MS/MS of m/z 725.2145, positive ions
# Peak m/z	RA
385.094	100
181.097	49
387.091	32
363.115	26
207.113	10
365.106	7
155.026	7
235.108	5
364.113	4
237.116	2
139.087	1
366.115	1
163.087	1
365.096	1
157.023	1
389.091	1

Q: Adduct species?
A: [2M+H]+
Q: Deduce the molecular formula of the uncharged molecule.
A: C18H19ClN2O4
Q: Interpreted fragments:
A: 235.108 C12H15N2O3+, 207.113 C11H15N2O2+, 181.097 C9H13N2O2+, 155.026 C8H8ClO+
Q: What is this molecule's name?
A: 2-(3-chlorophenoxy)-N-(5-acetamido-2-methoxyphenyl)propanamide
Q: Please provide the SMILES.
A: COc1ccc(NC(C)=O)cc1NC(=O)C(C)Oc1cccc(Cl)c1
Q: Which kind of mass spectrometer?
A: Bruker timsTOF Pro 2
Q: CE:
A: 40 eV
Q: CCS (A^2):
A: 252.7
